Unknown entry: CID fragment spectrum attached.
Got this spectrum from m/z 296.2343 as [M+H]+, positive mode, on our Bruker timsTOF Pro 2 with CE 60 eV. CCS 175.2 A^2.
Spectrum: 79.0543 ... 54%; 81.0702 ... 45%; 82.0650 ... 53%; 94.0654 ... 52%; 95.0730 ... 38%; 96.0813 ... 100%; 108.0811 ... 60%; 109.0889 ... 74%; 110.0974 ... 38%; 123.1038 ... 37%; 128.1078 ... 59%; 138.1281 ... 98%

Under [M+H]+, neutral M equals 296.2343 - 1.0073 = 295.2270 Da.
How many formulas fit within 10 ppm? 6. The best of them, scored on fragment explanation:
C16H29N3O2 +3.5 ppm, 100%
C11H27F2N7 -8.7 ppm, 21%
C9H26FN9O +8.8 ppm, 29%
Top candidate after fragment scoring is C16H29N3O2 at +3.5 ppm with RDBE 4.
Can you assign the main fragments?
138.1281 C9H16N+, loss of C7H14N2O2
128.1078 C7H14NO+, loss of C9H16N2O
109.0889 C7H11N+, loss of C9H19N2O2
108.0811 C7H10N+, loss of C9H20N2O2
96.0813 C6H10N+, loss of C10H20N2O2
94.0654 C6H8N+, loss of C10H22N2O2
82.0650 C5H8N+, loss of C11H22N2O2
81.0702 C6H9+, loss of C10H21N3O2
79.0543 C6H7+, loss of C10H23N3O2
Which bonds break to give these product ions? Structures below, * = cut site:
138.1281 *CN1CCCC1(C*)CCC
109.0889 *N1CCCC1(*)CCC
108.0811 *N1CCCC1(*)CCC
Formula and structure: C16H29N3O2; CCCC1(COC)CCCN1Cc1nc(CC(C)C)no1
